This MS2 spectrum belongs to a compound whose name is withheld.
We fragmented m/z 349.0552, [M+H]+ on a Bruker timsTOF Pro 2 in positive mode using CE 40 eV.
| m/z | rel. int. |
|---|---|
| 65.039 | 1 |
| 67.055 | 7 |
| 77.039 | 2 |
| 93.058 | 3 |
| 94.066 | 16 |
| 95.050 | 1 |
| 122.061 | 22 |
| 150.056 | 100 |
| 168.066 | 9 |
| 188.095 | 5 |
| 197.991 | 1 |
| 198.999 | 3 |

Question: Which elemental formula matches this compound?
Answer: C16H17BrN2O2
Question: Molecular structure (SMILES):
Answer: Cc1cc(Br)ccc1N(C)C(=O)c1coc(CC2CC2)n1
